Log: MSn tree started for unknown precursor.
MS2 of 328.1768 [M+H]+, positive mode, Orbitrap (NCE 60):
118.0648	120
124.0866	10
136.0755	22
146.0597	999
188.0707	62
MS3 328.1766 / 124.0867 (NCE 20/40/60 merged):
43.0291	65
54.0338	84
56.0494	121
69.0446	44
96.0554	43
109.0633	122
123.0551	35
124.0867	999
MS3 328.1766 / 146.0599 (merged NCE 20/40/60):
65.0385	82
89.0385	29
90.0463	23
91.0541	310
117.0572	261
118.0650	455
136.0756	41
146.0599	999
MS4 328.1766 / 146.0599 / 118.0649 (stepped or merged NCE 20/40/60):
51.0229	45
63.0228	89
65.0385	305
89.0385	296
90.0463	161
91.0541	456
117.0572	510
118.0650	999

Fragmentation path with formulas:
C17H22N5O2+, minus C11H12N2O2 gives C6H10N3+
C17H22N5O2+, minus C8H14N4O gives C9H8NO+, minus CO gives C8H8N+
Formula	C17H21N5O2
Smiles	CCc1nc(C(C)NC(=O)c2ccc3c(c2)CCN3C(C)=O)n[nH]1
Name	1-acetyl-N-[1-(5-ethyl-1H-1,2,4-triazol-3-yl)ethyl]-2,3-dihydro-1H-indole-5-carboxamide
